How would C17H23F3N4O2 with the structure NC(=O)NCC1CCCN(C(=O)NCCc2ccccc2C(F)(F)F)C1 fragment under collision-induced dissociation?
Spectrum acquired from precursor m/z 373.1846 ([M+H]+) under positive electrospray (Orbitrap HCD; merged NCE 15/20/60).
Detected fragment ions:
strong (>30%): 81.0698 [C6H9+] 96.0807 [C6H10N+] 141.1022 [C7H13N2O+] 356.1576 [C17H21F3N3O2+]
medium (5-30%): 44.0495 [C2H6N+] 79.0541 [C6H7+] 82.0286 [C4H4NO+] 96.0443 [C5H6NO+] 98.0963 [C6H12N+] 124.0756 [C7H10NO+] 133.0448 [C9H6F+] 150.0713 [C9H9FN+] 153.0506 [C9H7F2+] 167.0814 [C8H11N2O2+] 373.1842 [C17H24F3N4O2+]
weak (<5%): 55.0542 [C4H7+]
